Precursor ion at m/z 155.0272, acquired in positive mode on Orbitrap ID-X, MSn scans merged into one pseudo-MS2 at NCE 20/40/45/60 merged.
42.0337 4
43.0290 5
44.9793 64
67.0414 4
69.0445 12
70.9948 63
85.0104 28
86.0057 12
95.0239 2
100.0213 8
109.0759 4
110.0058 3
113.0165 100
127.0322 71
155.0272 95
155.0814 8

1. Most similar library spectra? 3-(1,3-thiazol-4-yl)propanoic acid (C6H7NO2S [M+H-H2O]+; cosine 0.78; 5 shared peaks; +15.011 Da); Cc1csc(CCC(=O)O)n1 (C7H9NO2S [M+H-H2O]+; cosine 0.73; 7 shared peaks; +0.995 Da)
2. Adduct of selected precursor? [M+H-H2O]+
3. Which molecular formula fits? C6H8N2O2S
4. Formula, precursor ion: C6H7N2OS+
5. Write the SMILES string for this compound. Nc1nc(CCC(=O)O)cs1
